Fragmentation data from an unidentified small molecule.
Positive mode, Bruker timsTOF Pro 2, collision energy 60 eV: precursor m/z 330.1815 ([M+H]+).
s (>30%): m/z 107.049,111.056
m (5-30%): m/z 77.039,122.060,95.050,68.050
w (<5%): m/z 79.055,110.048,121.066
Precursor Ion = C18H24N3O3+
Diagnostic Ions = 107.049 = hydroxybenzyl; 77.039 = phenyl
Formula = C18H23N3O3
Groups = amide; methoxy; benzene ring; pyrimidine
Smiles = CCOc1ccc(CN(C(=O)c2ccnc(OC)n2)C(C)C)cc1
Name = N-[(4-ethoxyphenyl)methyl]-2-methoxy-N-(propan-2-yl)pyrimidine-4-carboxamide
